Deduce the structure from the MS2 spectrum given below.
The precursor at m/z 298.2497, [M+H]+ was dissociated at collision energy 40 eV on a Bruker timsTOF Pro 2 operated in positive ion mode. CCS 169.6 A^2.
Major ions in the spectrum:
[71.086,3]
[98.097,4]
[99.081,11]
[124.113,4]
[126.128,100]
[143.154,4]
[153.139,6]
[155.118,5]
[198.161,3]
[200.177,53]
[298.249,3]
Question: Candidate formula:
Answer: C16H31N3O2
Question: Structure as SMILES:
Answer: C1CN(CC)CCC1CNC(=O)CNC(=O)CC(C)(C)C
Question: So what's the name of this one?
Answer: N-({[(1-ethylpiperidin-4-yl)methyl]carbamoyl}methyl)-3,3-dimethylbutanamide
